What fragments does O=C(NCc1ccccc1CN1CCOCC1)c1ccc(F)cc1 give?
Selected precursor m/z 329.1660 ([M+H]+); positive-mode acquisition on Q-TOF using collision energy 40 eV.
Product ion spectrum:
M/Z,RelativeIntensity,Ion
123.024,999,C7H4FO+
95.029,90,C6H4F+
105.070,54,C8H9+
118.066,40,C8H8N+
